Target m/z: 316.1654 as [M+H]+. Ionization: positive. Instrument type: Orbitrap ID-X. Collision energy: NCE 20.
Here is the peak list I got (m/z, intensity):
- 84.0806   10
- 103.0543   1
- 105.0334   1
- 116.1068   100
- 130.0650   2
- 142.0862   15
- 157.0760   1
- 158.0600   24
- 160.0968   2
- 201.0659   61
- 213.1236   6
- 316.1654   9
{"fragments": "201.0659 C11H9N2O2+; 158.0600 C10H8NO+; 142.0862 C7H12NO2+; 116.1068 C6H14NO+; 84.0806 C5H10N+", "diagnostic_ions": "84.0806 = tetrahydropyridinium (piperidine type)", "formula": "C17H21N3O3", "rdbe": "9", "smiles": "COC1CCCN(C(=O)NCc2coc(-c3ccccc3)n2)C1"}
